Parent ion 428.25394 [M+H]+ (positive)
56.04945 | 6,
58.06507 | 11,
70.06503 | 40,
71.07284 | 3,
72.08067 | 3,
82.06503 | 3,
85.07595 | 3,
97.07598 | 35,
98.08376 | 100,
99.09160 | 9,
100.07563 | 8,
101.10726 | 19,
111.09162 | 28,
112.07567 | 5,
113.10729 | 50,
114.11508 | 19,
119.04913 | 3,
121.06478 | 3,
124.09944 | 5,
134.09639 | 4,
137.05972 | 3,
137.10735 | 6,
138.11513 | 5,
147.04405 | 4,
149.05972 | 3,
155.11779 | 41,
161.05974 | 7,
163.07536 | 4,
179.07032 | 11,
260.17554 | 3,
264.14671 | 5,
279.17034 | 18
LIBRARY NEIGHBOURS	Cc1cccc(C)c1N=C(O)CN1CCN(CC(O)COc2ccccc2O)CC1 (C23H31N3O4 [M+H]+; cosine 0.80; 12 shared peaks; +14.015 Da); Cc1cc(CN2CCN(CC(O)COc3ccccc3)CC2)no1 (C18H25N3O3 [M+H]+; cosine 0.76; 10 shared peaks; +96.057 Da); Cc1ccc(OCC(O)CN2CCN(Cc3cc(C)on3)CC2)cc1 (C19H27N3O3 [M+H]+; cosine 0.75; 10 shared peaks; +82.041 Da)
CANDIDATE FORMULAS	C24H33N3O4 (-1.0 ppm), C19H42ClN3OS2 (+2.1 ppm), C18H39Cl2N5O2 (-3.3 ppm), C21H34FN3O5 (-3.7 ppm); 34 CHNOPSFCl formulas within 5 ppm
FORMULA	C24H33N3O4
CLASS	Phenol ethers / Anisoles
SMILES	COc1ccccc1OCC(O)CN1CCN(CC(=O)Nc2c(C)cccc2C)CC1
NAME	ranolazine
INSTRUMENT	Orbitrap ID-X
COLLISION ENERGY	45% (normalized)
